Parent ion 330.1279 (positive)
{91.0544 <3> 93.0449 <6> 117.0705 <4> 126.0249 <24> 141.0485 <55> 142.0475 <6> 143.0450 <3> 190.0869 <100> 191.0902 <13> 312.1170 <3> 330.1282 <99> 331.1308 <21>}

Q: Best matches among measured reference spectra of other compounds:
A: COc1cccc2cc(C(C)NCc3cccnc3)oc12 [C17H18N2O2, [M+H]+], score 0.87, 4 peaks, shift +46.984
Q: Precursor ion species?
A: [M+H]+
Q: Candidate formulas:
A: C17H19N3O2S (+2.5 ppm), C15H24NO3PS (-2.5 ppm), C14H23N3O2S2 (-7.7 ppm), C10H24N3O5PS (+9.7 ppm); 56 CHNOPSFCl formulas within 10 ppm
Q: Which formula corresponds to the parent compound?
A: C17H19N3O2S
Q: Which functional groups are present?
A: amide, thioether, pyridine
Q: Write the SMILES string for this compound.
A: c1(C(=O)Nc2ccc(SC)nc2)cc2c([nH]c1=O)CCCCC2
Q: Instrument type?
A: Bruker timsTOF Pro 2
Q: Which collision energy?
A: 20/40/60 eV combined
Q: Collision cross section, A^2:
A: 183.4
